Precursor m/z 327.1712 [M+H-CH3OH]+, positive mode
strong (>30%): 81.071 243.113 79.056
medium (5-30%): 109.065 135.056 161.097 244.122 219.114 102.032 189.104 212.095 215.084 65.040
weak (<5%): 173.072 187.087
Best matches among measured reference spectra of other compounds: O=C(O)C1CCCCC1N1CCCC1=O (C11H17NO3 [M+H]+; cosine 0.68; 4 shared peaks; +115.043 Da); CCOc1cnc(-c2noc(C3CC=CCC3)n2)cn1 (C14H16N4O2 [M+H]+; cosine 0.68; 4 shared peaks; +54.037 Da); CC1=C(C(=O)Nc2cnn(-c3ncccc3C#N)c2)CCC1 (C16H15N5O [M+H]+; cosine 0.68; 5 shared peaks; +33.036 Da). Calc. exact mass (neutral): 358.1893. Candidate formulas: C20H26N2O4 (+2.5 ppm), C18H31FN2S2 (-3.2 ppm), C12H30N4O6S (+4.3 ppm), C10H25ClF2N10 (-5.3 ppm); 54 CHNOPSFCl formulas within 10 ppm. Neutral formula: C20H26N2O4. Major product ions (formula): 243.113 C14H15N2O2+, 161.097 C11H13O+, 135.056 C7H7N2O+, 81.071 C6H9+, 79.056 C6H7+. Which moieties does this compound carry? methoxy, benzene ring. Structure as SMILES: COC1(c2nc(-c3ccc(OC4CCOCC4)cc3)no2)CCCCC1. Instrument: Bruker timsTOF Pro 2. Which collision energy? 40 eV. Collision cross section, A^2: 188.9.
